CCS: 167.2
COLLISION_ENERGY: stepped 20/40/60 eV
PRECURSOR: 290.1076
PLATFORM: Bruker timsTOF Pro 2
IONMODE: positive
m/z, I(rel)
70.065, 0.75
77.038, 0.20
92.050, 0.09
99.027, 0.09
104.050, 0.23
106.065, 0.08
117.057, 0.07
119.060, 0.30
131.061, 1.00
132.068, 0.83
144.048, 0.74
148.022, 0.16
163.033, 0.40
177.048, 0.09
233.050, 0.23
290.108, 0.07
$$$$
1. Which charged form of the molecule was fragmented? [M+H]+
2. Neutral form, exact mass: 289.0997
3. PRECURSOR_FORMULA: C13H16N5OS+
4. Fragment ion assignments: 233.050 C10H9N4OS+, 144.048 C6H10NOS+, 70.065 C4H8N+
5. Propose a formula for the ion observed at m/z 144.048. C6H10NOS+
6. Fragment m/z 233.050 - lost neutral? C3H7N
7. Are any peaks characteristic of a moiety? 77.038 = phenyl
8. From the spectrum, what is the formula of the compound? C13H15N5OS
9. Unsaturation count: 9
10. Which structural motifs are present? amide; thioether; benzene ring
11. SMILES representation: O=C(CSCc1nnnn1-c1ccccc1)NC1CC1
